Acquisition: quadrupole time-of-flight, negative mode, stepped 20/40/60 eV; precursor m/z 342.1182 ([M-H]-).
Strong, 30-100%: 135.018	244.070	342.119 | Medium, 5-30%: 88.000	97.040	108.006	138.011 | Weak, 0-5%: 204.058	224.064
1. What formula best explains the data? C14H16F3N5O2
2. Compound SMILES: Cn1cc(OC2CCCC2NC(=O)c2[nH]ncc2C(F)(F)F)cn1
3. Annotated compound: N-[(1S,2R)-2-[(1-methyl-1H-pyrazol-4-yl)oxy]cyclopentyl]-4-(trifluoromethyl)-1H-pyrazole-5-carboxamide
